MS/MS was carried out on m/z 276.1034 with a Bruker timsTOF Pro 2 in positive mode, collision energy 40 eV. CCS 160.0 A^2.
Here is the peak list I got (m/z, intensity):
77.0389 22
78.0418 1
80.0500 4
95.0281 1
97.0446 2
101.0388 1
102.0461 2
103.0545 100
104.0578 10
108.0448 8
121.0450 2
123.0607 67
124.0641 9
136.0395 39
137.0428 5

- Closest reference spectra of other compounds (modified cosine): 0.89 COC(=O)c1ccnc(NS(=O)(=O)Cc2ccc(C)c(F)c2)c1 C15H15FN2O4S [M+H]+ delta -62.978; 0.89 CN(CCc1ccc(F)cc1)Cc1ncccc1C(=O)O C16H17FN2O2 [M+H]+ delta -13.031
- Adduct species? [M+H]+
- Mass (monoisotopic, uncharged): 275.0958
- Possible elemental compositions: C8H14FN7OS (-1.2 ppm), C15H14FNO3 (+1.3 ppm), C13H16F3NS (+2.1 ppm), C10H15ClFN5O (+4.4 ppm), C10H17N3O4S (+7.8 ppm); 29 CHNOPSFCl formulas within 10 ppm
- Suggest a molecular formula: C15H14FNO3
- Which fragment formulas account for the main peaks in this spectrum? 136.0395 C7H6NO2+, 123.0607 C8H8F+, 108.0448 C6H6NO+, 103.0545 C8H7+, 80.0500 C5H6N+, 77.0389 C6H5+
- Diagnostic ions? 77.0389 = phenyl
- Tentative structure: Cc1ccc(C(=O)OCCc2ccc(F)cc2)c(=O)[nH]1
- Structure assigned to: 2-(4-fluorophenyl)ethyl 6-methyl-2-oxo-1,2-dihydropyridine-3-carboxylate
